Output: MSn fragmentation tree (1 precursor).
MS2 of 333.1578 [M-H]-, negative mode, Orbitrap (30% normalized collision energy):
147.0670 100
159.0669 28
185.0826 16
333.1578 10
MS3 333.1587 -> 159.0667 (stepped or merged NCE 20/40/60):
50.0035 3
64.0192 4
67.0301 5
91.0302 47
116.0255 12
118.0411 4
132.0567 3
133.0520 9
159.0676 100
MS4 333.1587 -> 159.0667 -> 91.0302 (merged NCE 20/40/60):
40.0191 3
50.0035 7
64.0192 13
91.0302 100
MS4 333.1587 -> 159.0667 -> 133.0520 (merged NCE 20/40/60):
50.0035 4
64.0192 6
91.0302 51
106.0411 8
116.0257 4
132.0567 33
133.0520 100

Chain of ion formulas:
C17H17N8- -(C9H10N4)-> C8H7N4- -(C2H2)-> C6H5N4-
{"formula": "C17H18N8", "smiles": "Cc1cc(N2CCN(c3ncnc4cc[nH]c34)CC2)n2nccc2n1"}
